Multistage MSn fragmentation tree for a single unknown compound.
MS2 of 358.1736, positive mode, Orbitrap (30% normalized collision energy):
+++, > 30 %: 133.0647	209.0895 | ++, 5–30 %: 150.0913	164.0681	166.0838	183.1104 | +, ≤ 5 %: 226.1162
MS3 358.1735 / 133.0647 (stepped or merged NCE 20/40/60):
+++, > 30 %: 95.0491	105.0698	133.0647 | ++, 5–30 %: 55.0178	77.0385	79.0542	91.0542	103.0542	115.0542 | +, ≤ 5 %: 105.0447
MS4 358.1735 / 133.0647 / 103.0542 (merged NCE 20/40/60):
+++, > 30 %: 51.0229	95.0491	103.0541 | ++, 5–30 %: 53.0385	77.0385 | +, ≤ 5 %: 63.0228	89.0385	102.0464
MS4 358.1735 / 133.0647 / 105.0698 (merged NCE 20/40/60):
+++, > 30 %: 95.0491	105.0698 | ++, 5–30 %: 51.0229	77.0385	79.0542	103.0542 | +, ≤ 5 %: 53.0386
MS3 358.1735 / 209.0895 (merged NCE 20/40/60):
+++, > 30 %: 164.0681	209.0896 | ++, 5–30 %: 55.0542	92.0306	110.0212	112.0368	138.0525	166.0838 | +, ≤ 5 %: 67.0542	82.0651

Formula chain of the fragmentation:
C17H23F3N3O2+, minus C8H14F3N3O gives C9H9O+, minus CH2O gives C8H7+
C17H23F3N3O2+, minus C8H14F3N3O gives C9H9O+, minus CO gives C8H9+
C17H23F3N3O2+, minus C9H11NO gives C8H12F3N2O+
ADDUCT	[M+H]+
FORMULA	C17H22F3N3O2
SMILES	c1ccc2c(c1)C(NC(=O)NCC1CCN(CC(F)(F)F)C1)C(O)C2
